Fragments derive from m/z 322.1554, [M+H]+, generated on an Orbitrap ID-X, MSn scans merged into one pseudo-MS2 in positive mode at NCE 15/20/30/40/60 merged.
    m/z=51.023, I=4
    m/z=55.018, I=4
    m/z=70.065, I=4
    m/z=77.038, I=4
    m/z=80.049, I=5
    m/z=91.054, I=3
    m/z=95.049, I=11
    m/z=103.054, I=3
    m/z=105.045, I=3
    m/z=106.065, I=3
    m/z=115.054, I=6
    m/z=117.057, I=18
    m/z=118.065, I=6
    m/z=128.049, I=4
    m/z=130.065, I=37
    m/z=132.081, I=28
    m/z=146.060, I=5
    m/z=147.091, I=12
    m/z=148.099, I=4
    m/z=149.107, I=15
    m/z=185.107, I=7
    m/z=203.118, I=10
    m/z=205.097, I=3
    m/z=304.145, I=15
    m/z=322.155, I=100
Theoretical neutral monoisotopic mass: 321.1477
Neutral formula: C19H19N3O2
Annotated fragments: 304.145 C19H18N3O+; 149.107 C9H13N2+; 132.081 C9H10N+; 130.065 C9H8N+; 117.057 C8H7N+
Identify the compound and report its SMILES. O=C(C1CC(c2ccccc2)=NO1)N1CCCC1c1cccnc1
